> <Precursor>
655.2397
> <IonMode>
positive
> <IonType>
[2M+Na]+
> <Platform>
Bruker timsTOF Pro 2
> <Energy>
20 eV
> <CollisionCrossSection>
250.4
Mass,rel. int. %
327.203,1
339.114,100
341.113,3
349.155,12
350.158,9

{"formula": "C17H20N2O2S", "precursor_ion": "C34H40N4NaO4S2+"}
